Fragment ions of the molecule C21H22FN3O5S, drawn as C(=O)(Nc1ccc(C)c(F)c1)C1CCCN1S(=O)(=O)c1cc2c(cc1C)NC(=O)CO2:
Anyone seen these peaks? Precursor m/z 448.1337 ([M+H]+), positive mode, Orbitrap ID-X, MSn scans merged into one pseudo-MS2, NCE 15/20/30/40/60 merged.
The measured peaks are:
+++ >30%: [295.0748 [C13H15N2O4S+],226.0168 [C9H8NO4S+],178.0498,162.0548 [C9H8NO2+],134.0599 [C8H8NO+],106.0650 [C7H8N+],79.0541 [C6H7+],70.0648 [C4H8N+]]
++ 5-30%: [448.1326 [C21H23FN3O5S+],190.0608,180.0655,150.0549 [C8H8NO2+],107.0490 [C7H7O+],77.0384 [C6H5+],65.0385 [C5H5+],51.0228 [C4H3+]]
